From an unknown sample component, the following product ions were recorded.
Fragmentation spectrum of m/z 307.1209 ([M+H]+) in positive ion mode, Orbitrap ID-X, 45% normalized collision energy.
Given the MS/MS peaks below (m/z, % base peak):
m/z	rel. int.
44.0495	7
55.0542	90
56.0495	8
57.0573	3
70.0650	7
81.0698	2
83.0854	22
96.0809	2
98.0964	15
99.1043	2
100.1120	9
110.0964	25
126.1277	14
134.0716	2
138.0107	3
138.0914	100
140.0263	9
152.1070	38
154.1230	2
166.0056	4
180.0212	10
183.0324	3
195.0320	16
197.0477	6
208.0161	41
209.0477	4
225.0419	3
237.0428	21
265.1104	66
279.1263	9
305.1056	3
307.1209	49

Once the [M+H]+ adduct is accounted for, M = 307.1209 - 1.0073 = 306.1136 Da.
Mass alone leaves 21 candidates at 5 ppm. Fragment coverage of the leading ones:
C7H21ClFN6O2P 0.0 ppm, 88%
C16H19ClN2O2 +0.4 ppm, 100%
C15H19N2O3P +1.0 ppm, 100%
C11H16F2N4O4 -1.1 ppm, 99%
Tie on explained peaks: C16H19ClN2O2 vs C15H19N2O3P. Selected C16H19ClN2O2 at +0.4 ppm, RDBE 8.
Diagnostic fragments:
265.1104 C14H18ClN2O+, loss of C2H2O
237.0428 C11H10ClN2O2+, loss of C5H10
208.0161 C10H7ClNO2+, loss of C6H13N
195.0320 C9H8ClN2O+, loss of C7H12O
152.1070 C9H14NO+, loss of C7H6ClNO
138.0914 C8H12NO+, loss of C8H8ClNO
110.0964 C7H12N+, loss of C9H8ClNO2
83.0854 C6H11+, loss of C10H9ClN2O2
55.0542 C4H7+, loss of C12H13ClN2O2
The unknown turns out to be 3-azepan-1-yl-1-(4-chlorophenyl)pyrrolidine-2,5-dione; its formula is C16H19ClN2O2 and its SMILES is O=C1CC(N2CCCCCC2)C(=O)N1c1ccc(Cl)cc1.
